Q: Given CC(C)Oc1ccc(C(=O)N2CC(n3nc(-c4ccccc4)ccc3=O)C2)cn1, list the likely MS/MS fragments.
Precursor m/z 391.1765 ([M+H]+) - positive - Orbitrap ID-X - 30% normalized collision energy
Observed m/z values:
0-5%: [105.0697, 149.0709 [C8H9N2O+], 158.0600, 164.0704 [C9H10NO2+], 391.1764 [C22H23N4O3+]]
5-30%: [122.0235 [C6H4NO2+], 151.0501 [C7H7N2O2+], 173.0710 [C10H9N2O+], 199.0865 [C12H11N2O+], 211.0866 [C13H11N2O+], 228.1133 [C13H14N3O+]]
30-100%: [177.0658 [C9H9N2O2+], 229.0972, 349.1293 [C19H17N4O3+]]
